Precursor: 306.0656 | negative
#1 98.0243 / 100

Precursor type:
[M+Cl]-
Empirical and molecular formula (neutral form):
C14H13N3O3
Molecule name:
N-(3-cyanophenyl)-3-(2,5-dioxopyrrolidin-1-yl)propanamide
Structural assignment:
N#Cc1cccc(NC(=O)CCN2C(=O)CCC2=O)c1
Instrument:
Bruker timsTOF Pro 2
Which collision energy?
60 eV
Collision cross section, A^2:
237.4
